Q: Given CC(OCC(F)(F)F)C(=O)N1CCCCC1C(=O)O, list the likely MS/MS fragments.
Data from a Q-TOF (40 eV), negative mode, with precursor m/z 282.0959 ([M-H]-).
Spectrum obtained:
Abundant at m/z 68.9960 [CF3-] 78.9999 [C2HF2O-] 99.0062 [C2H2F3O-] 128.0717 [C6H10NO2-] 154.0874 [C8H12NO2-] 167.0586 [C8H9NO3-].
Less abundant at m/z 84.0816 [C5H10N-] 85.0089 126.0543 [C4H7F3N-] 126.0589 126.0920 [C7H12NO-] 138.0924 [C8H12NO-] 140.1075 [C8H14NO-].
Low abundance at m/z 105.0164 [C4H3F2O-] 124.0751 [C7H10NO-] 150.0913 [C9H12NO-].
